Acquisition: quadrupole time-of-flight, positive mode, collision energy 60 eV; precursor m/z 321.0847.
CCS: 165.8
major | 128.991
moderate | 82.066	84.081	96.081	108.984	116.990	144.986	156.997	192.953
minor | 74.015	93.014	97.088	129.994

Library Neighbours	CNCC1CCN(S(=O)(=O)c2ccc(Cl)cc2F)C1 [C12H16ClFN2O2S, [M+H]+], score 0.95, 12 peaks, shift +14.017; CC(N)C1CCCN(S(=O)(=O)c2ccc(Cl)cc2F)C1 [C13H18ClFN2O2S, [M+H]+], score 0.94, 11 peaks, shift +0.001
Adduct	[M+H]+
Formula	C13H18ClFN2O2S
Fragments	192.953 C6H3ClFO2S+, 128.991 C6H3ClF+, 108.984 C6H2Cl+, 96.081 C6H10N+, 93.014 C6H2F+, 84.081 C5H10N+, 82.066 C5H8N+
Groups	secondary amine, sulfonamide, benzene ring, piperidine, aryl fluoride, aryl chloride
Smiles	CNCC1CCN(S(=O)(=O)c2ccc(F)cc2Cl)CC1
